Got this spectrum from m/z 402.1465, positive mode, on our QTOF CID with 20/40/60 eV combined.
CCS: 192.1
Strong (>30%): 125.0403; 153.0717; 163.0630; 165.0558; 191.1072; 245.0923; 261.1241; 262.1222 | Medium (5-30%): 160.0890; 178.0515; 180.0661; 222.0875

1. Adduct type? [M+H]+
2. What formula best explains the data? C20H20FN3O5
3. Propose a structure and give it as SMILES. c1(NC(=O)C(CC)Oc2ccc(F)cc2)nonc1-c1ccc(OC)c(OC)c1
